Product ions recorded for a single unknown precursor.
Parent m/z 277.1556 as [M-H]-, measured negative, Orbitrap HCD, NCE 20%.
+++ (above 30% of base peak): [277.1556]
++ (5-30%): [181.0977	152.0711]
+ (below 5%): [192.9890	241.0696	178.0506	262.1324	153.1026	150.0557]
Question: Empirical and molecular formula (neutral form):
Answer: C15H22N2O3
Question: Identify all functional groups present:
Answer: amide, furan
Question: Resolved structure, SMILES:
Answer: Cc1coc(C)c1C(=O)NCC(=O)NC1CCCCC1
Question: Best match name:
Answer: N-cyclohexyl-2-[(2,4-dimethylfuran-3-yl)formamido]acetamide
